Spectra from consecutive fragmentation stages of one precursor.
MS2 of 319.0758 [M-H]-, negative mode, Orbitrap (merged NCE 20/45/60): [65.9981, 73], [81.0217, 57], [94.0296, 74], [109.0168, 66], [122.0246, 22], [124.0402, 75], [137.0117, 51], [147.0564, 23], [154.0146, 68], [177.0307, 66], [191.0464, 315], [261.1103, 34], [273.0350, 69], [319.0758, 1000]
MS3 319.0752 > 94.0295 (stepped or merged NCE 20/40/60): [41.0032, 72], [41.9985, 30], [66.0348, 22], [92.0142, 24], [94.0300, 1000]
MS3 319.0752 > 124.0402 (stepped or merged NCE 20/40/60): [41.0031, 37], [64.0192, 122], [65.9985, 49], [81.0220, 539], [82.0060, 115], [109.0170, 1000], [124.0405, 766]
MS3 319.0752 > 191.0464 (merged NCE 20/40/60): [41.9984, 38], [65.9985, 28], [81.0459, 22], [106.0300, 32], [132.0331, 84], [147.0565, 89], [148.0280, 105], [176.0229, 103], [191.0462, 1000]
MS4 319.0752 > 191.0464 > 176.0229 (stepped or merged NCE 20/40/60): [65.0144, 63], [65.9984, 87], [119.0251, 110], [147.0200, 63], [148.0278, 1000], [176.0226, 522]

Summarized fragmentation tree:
C15H15N2O4S- -(C10H11NO3S)-> C5H4NO-
C15H15N2O4S- -(C9H9NO2S)-> C6H6NO2-
C15H15N2O4S- -(C6H8OS)-> C9H7N2O3- -(CH3)-> C8H4N2O3-
{"formula": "C15H16N2O4S", "smiles": "COc1cc(=O)[nH]cc1C(=O)N1CCOC(c2ccsc2)C1"}
